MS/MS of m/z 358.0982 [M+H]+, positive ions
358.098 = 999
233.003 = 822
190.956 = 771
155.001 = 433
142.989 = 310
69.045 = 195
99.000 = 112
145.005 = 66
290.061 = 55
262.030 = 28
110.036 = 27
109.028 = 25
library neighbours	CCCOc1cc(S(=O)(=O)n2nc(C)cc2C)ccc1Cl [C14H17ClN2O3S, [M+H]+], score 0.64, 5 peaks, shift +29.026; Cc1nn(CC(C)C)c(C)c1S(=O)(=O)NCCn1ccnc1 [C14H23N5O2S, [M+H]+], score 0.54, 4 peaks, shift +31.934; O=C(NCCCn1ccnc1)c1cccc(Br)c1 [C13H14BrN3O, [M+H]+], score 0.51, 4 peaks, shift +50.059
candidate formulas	C8H19F3N3O7P (-1.0 ppm), C15H20ClN3O3S (-1.3 ppm), C10H20ClF4N3O2S (+2.3 ppm), C15H17ClF5NO (-2.7 ppm); 51 CHNOPSFCl formulas within 5 ppm
formula	C15H20ClN3O3S
precursor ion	C15H21ClN3O3S+
fragments	290.061 C12H17ClNO3S+; 233.003 C9H10ClO3S+; 190.956 C6H4ClO3S+; 99.000 C5H4Cl+; 69.045 C3H5N2+
smiles	c1cn(CCCNS(=O)(=O)c2ccc(Cl)c(OCCC)c2)cn1
instrument	Orbitrap ID-X
collision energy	merged NCE 20/45/60
